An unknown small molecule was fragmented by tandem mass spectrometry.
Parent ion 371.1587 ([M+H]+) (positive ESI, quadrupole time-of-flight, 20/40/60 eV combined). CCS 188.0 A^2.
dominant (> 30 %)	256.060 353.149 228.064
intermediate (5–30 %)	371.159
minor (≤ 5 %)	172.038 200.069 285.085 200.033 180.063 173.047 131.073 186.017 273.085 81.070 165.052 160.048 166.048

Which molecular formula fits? C18H21F3N2O3
Give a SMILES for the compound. CC1(O)CCN(C(=O)c2cc(N3CCCC3=O)cc(C(F)(F)F)c2)CC1
